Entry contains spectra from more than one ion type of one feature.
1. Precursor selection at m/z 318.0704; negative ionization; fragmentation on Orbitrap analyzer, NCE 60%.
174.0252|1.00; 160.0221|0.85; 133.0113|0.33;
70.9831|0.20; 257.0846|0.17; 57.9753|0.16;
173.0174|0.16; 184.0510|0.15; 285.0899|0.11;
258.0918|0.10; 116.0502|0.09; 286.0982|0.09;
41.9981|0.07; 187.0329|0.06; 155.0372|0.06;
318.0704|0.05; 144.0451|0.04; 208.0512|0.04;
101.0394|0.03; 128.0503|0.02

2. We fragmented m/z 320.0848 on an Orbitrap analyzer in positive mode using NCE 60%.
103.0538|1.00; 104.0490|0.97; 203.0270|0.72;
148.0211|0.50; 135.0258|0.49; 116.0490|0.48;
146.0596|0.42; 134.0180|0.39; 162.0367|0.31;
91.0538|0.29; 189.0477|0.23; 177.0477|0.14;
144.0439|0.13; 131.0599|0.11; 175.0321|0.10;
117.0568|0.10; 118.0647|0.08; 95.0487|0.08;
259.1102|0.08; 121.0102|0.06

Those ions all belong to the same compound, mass 319.0777 from 318.0704 as [M-H]-; 319.0775 from 320.0848 as [M+H]+.
Provide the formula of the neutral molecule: C18H13N3OS. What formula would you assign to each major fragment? from the [M-H]- precursor, 160.0221 C9H6NS-; 144.0451 C9H6NO-; 41.9981 CNO-. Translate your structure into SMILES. O=c1cc(-c2ccccc2)[nH]n1-c1nc(-c2ccccc2)cs1. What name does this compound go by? 5-Phenyl-2-(4-phenyl-1,3-thiazol-2-yl)-2,4-dihydro-3H-pyrazol-3-one.
